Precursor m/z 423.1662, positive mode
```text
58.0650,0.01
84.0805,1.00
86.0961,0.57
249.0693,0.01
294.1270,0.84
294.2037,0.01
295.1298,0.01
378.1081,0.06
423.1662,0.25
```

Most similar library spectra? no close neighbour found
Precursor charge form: [M+H]+
State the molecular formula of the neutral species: C20H24F2N4O2S
Does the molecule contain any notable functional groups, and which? amide, tertiary amine, thioether, benzene ring, pyrimidine, aryl fluoride
SMILES: C1CCc2c(SCC(=O)Nc3ccc(F)cc3F)nc(=O)n(CCCN(C)C)c21
MS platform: Orbitrap ID-X
Which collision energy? 20% (normalized)
